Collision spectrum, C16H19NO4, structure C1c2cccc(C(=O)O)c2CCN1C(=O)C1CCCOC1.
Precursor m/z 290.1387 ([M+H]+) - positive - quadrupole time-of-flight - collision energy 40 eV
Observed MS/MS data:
85.065 (11), 91.055 (6), 115.055 (27), 117.071 (100), 131.050 (7), 142.066 (12), 143.050 (7), 158.061 (7), 160.076 (24), 161.060 (14), 178.087 (74), 190.087 (21)
Collision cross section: 167.1
